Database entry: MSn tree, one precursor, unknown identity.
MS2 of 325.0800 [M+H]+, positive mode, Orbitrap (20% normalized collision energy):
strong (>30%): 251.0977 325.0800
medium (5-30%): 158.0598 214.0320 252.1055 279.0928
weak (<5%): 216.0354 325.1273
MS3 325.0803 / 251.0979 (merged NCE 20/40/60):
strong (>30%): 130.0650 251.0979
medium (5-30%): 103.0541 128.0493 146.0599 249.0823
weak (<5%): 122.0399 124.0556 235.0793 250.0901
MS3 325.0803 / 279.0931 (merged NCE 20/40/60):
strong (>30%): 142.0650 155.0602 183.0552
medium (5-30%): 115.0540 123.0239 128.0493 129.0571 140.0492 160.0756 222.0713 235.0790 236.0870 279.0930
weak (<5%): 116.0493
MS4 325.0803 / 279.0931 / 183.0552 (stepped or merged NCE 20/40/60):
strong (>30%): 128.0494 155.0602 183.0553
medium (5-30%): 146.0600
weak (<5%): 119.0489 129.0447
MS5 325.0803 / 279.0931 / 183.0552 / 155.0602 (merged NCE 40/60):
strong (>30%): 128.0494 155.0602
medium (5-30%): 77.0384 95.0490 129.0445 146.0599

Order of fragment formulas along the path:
C18H14FN2OS+, minus C2H2OS gives C16H12FN2+
C18H14FN2OS+, minus CH2S gives C17H12FN2O+, minus C6H5F gives C11H7N2O+, minus CO gives C10H7N2+
- What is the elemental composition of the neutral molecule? C18H13FN2OS
- Elucidated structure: C1(c2ccc3ccccc3n2)SCC(=O)N1c1ccc(F)cc1
